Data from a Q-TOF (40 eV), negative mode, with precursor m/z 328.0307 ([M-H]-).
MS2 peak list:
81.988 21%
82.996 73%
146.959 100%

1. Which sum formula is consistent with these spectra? C13H15NO5S2
2. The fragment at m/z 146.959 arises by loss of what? C9H11NO3
3. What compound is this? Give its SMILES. c1ccoc1CN(C(C)C)S(=O)(=O)c1csc(C(=O)O)c1
